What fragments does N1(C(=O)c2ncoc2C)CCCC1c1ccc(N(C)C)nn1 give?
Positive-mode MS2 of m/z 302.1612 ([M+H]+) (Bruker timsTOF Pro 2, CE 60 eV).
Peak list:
mz,intensity
91.055,42
110.025,34
131.062,59
132.074,100
133.078,54
160.088,57
161.095,59
